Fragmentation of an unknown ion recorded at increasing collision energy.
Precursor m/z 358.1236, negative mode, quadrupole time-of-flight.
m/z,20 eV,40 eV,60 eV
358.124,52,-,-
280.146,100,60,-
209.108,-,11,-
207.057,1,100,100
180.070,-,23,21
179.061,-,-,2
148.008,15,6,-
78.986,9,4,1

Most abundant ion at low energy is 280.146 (C17H18N3O-); at high energy it is 207.057 (C13H7N2O-).
adduct	[M-H]-
fragments	280.146 C17H18N3O-; 209.108 C14H13N2-; 207.057 C13H7N2O-; 148.008 C4H6NO3S-
formula	C18H21N3O3S
smiles	CCn1c2ccccc2c2cc(NC(=O)CN(C)S(C)(=O)=O)ccc21
name	N-(9-ethyl-9H-carbazol-3-yl)-2-(N-methylmethanesulfonamido)acetamide
